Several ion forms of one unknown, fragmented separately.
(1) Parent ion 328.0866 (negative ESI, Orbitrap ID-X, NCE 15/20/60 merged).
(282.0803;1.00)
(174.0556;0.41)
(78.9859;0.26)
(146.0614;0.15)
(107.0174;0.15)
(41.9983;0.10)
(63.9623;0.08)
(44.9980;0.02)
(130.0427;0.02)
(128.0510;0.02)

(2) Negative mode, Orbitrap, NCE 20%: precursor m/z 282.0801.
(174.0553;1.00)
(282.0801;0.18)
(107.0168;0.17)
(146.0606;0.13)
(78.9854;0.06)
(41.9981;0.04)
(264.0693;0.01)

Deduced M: 283.0884 from 328.0866 as [M+HCOO]-, 283.0874 from 282.0801 as [M-H]-.
Formula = C13H17NO4S
Fragments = from the [M-H]- precursor, 174.0553 C10H8NO2-; 146.0606 C9H8NO-; 107.0168 C3H7O2S-; 78.9854 CH3O2S-; 41.9981 CNO-
Smiles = CC(C(=O)NC1c2ccccc2CC1O)S(C)(=O)=O
